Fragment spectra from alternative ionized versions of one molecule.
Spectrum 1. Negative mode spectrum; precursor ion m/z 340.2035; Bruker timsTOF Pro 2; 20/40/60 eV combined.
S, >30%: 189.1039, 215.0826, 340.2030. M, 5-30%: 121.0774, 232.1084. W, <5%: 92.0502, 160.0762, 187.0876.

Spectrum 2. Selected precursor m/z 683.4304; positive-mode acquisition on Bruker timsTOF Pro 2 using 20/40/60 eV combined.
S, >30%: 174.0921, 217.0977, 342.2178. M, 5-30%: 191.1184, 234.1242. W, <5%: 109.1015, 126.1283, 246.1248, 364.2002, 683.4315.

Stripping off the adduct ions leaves 341.2108 from 340.2035 as [M-H]-; 341.2116 from 683.4304 as [2M+H]+.
{"formula": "C20H27N3O2", "fragments": "from the [M-H]- precursor, 232.1084 C12H14N3O2-; 215.0826 C12H11N2O2-; 189.1039 C11H13N2O-; 187.0876 C11H11N2O-; 121.0774 C7H9N2-", "smiles": "O=C(NCCC1=CCCCC1)NCc1cccc(NC(=O)C2CC2)c1"}
